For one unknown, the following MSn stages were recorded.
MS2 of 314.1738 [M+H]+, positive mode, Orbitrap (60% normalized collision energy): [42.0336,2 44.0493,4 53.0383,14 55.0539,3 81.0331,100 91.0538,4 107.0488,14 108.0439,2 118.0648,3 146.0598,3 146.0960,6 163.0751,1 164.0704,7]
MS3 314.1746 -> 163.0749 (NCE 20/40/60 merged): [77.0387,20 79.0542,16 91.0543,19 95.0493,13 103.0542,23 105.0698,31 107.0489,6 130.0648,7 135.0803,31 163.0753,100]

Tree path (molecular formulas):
C19H24NO3+ -(C9H13NO)-> C10H11O2+
{"formula": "C19H23NO3", "smiles": "O=C(COc1ccc(C2CCCCC2)cc1)NCc1ccco1"}
